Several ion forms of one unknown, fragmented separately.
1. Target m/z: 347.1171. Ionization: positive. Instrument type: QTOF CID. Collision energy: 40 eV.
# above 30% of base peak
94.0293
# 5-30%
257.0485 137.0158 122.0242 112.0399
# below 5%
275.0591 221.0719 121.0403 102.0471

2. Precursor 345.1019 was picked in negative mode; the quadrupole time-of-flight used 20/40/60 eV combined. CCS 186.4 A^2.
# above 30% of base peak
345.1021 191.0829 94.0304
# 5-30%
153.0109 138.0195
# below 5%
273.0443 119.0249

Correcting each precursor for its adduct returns 346.1098 from 347.1171 as [M+H]+; 346.1092 from 345.1019 as [M-H]-.
FORMULA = C18H19ClN2O3
FRAGMENTS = from the [M+H]+ precursor, 257.0485 C14H10ClN2O+, 137.0158 C8H6Cl+, 122.0242 C6H4NO2+, 112.0399 C5H6NO2+, 94.0293 C5H4NO+
SMILES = CC1(C)COC(c2cccc(Cl)c2)CN1C(=O)c1cc(O)ccn1
